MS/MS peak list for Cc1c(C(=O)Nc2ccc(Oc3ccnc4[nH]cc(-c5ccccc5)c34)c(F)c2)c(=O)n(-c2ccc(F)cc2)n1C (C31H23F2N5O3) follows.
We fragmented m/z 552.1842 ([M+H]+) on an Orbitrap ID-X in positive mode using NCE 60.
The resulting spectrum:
56.0493	50
67.0177	6
124.0556	47
126.0347	10	C6H5FNO+
148.0558	8
165.0824	24	C9H10FN2+
181.0761	4	C12H9N2+
193.0762	48	C13H9N2+
194.0841	100
195.0919	6	C13H11N2+
209.0717	13
226.0745	5
233.0727	20
251.0832	71
271.1123	5
299.1063	21
318.1052	4	C16H14F2N3O2+
319.1127	26
320.1204	47
346.0996	9	C17H14F2N3O3+
